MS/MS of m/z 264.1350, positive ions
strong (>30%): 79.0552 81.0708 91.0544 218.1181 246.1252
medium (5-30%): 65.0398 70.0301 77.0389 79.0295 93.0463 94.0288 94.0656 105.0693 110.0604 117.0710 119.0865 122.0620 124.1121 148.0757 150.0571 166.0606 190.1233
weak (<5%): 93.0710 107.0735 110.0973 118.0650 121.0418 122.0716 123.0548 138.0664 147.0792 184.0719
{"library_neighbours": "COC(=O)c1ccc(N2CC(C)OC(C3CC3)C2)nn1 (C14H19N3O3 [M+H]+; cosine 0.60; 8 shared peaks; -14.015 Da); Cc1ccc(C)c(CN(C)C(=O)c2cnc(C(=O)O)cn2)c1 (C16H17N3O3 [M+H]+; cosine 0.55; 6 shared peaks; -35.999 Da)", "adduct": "[M+H]+", "candidate_formulas": "C10H18FN3O4 (-1.6 ppm), C13H17N3O3 (+2.8 ppm), C8H17F4N3O2 (+7.7 ppm); 11 CHNOPSFCl formulas within 10 ppm", "formula": "C13H17N3O3", "neutral_losses": "H2O (water) to 246.1252", "smiles": "C1CCCC12CN(c1ccc(C(=O)O)nn1)CCO2", "instrument": "Bruker timsTOF Pro 2", "collision_energy": "40 eV", "ccs": "162.5"}
